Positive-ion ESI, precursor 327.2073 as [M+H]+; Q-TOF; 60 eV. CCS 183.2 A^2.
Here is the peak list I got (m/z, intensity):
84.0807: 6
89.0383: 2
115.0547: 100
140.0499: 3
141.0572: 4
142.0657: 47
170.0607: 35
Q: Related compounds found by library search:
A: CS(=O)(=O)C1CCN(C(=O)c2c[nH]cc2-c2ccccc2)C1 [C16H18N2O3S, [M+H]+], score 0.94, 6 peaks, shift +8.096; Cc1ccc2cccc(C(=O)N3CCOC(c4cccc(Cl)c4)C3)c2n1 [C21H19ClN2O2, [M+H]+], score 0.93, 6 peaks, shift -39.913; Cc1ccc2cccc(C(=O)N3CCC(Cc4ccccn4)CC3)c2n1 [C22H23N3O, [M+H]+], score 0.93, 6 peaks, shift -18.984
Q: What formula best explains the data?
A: C20H26N2O2
Q: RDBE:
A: 9
Q: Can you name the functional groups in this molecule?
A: amide; benzene ring; piperidine
Q: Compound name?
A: 4-(2-methylpropoxy)-1-(4-phenyl-1H-pyrrole-3-carbonyl)piperidine
Q: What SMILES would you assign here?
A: [nH]1cc(C(=O)N2CCC(OCC(C)C)CC2)c(-c2ccccc2)c1
